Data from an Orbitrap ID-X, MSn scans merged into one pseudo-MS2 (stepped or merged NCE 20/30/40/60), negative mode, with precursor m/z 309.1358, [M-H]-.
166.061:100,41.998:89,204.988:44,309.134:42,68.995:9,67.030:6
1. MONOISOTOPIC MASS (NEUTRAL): 310.1430
2. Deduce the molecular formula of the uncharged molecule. C17H18N4O2
3. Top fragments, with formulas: 67.030 C3H3N2-; 41.998 CNO-
4. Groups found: amide, benzene ring, indole, pyrazole
5. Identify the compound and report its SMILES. Cc1cc2cc(CNC(=O)c3cnn4c3OCCC4)ccc2[nH]1
